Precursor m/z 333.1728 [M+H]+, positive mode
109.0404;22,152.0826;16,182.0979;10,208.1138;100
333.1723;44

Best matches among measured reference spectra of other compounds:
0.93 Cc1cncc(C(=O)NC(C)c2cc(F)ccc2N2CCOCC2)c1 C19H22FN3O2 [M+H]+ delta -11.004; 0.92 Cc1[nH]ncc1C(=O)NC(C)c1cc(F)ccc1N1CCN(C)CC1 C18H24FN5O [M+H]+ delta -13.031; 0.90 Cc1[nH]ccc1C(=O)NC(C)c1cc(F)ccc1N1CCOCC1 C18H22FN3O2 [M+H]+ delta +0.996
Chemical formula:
C17H21FN4O2
Note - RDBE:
9
Putative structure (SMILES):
Cc1[nH]ncc1C(=O)NC(C)c1cc(F)ccc1N1CCOCC1
Instrument:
Bruker timsTOF Pro 2
Energy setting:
20 eV
CCS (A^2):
178.7
